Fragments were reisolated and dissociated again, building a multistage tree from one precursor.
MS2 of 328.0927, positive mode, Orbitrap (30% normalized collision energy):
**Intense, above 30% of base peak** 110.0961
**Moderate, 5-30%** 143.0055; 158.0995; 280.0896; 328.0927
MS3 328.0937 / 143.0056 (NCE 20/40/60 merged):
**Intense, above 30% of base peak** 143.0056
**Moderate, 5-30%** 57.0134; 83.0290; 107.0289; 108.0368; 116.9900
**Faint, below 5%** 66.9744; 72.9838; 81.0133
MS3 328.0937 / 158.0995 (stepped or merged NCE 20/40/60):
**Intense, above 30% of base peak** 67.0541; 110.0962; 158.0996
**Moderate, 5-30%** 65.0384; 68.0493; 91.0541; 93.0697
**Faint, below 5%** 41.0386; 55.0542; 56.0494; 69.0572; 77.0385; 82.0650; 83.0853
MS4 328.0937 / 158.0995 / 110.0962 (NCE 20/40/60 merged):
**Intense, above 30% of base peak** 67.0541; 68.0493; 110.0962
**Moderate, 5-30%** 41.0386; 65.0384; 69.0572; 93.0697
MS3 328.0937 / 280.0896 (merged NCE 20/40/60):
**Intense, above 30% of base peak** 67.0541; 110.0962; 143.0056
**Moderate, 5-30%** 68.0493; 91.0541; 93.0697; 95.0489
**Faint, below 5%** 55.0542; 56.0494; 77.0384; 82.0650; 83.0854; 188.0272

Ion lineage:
C16H20ClFNOS+, minus C9H15NOS gives C7H5ClF+
C16H20ClFNOS+, minus C8H4ClFO gives C8H16NS+, minus CH4S gives C7H12N+
C16H20ClFNOS+, minus CH4S gives C15H16ClFNO+
adduct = [M+H]+
formula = C16H19ClFNOS
smiles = C12CCC(CC(SC)C1)N2C(=O)Cc1c(F)cccc1Cl
